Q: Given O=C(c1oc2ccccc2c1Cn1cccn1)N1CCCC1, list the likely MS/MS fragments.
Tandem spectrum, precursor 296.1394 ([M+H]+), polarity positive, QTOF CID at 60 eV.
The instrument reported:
103.0554 100 C8H7+
159.0447 94 C10H7O2+
131.0500 55 C9H7O+
77.0398 37 C6H5+
115.0554 14 C9H7+
102.0474 5 C8H6+
145.0656 4
200.1073 3 C13H14NO+
170.0614 2 C11H8NO+
CCS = 167.5
